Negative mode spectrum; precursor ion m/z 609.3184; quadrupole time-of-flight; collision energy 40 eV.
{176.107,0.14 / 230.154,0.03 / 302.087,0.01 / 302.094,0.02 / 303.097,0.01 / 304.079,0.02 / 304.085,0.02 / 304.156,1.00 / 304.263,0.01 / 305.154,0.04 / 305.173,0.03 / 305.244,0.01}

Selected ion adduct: [2M-H]-
Neutral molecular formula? C17H23NO4
How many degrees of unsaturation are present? 7
Which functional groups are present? carboxylic acid, amide, benzene ring
Name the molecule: 3-{[2-methyl-2-(oxan-2-yl)propanamido]methyl}benzoic acid
Structure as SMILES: c1(CNC(=O)C(C)(C)C2CCCCO2)cccc(C(=O)O)c1
